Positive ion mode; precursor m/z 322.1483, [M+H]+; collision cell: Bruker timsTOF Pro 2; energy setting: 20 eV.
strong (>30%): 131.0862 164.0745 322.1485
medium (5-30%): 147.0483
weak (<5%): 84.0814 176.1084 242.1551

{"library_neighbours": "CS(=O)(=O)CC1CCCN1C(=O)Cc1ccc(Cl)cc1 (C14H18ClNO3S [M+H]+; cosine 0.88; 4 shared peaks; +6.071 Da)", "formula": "C17H23NO3S", "groups": "amide; sulfone; benzene ring", "smiles": "c12ccccc1CCCC2C(=O)NCC1(CS(C)(=O)=O)CC1"}
